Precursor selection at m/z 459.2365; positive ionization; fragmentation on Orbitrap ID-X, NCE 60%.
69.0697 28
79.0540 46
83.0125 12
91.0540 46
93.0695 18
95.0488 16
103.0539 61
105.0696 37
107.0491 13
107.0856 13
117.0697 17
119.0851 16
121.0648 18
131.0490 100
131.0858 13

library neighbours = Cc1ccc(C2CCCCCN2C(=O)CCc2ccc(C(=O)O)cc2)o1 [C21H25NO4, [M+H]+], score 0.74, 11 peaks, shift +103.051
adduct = [M+H]+
candidate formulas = C21H35ClN4O5 (-0.8 ppm), C22H42Cl2FO2P (+1.9 ppm), C14H32ClFN10O4 (+2.5 ppm), C26H34O7 (-2.7 ppm); 75 CHNOPSFCl formulas within 5 ppm
formula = C26H34O7
fragments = 131.0490 C9H7O+, 105.0696 C8H9+, 103.0539 C8H7+, 91.0540 C7H7+, 79.0540 C6H7+
name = fumagillin
smiles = COC1C(OC(=O)C=CC=CC=CC=CC(=O)O)CCC2(CO2)C1C1(C)OC1CC=C(C)C
main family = Trichocomaceae
